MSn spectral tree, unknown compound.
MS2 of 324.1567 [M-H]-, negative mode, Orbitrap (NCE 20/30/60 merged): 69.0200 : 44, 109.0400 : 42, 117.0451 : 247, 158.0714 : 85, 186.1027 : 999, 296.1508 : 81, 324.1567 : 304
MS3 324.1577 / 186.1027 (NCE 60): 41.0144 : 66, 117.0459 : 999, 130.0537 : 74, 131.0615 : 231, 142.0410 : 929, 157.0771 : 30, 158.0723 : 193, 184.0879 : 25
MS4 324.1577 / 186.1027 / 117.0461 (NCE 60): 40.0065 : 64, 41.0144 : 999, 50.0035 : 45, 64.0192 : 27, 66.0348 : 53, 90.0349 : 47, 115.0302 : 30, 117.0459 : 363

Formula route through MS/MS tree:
C16H18N7O-, minus C5H6N4O gives C11H12N3-, minus C4H7N gives C7H5N2-
Deduce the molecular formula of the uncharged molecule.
C16H19N7O
Any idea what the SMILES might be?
O=C(CCCn1cnnn1)N1CCCC1c1nc2ccccc2[nH]1
